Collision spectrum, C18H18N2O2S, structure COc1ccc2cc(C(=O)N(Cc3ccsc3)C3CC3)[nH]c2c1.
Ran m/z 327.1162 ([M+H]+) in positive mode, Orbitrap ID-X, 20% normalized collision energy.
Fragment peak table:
high [>30%] at m/z 97.0103 [C5H5S+], 174.0548 [C10H8NO2+].
mid [5-30%] at m/z 154.0681 [C8H12NS+], 188.1068, 190.1336, 244.0791.
low [<5%] at m/z 160.0754.
